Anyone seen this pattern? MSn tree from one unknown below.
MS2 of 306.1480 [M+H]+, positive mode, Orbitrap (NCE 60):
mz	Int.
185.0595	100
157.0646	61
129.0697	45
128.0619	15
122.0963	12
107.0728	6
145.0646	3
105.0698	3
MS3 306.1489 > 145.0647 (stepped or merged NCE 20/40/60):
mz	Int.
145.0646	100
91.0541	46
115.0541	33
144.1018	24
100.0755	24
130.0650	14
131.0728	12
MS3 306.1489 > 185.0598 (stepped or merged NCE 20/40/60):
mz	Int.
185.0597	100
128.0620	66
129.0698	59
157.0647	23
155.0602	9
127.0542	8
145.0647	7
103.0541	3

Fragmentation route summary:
C20H20NO2+ -(C10H11NO)-> C10H9O+
C20H20NO2+ -(C8H11N)-> C12H9O2+
1. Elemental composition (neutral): C20H19NO2
2. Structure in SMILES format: Cc1ccc(C)c(NC(=O)C2=Cc3ccc(C)cc3OC=C2)c1
